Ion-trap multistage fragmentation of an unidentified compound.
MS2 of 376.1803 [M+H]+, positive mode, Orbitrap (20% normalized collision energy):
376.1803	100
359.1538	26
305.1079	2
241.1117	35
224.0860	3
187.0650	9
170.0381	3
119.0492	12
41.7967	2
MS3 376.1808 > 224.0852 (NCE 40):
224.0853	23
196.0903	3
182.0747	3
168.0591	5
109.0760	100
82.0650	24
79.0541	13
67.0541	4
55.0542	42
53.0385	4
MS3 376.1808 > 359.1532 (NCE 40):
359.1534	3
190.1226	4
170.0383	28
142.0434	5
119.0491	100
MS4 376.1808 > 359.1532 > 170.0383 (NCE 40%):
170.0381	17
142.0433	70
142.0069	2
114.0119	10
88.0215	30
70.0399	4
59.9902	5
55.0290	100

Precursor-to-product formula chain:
C18H26N5O2S+ -(C8H12N2O)-> C10H14N3OS+
C18H26N5O2S+ -(H3N)-> C18H23N4O2S+ -(C12H15NO)-> C6H8N3OS+
So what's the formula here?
C18H25N5O2S
Molecular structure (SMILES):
CCn1c(SCC(N)=O)nnc1C(NC(=O)c1cccc(C)c1)C(C)C
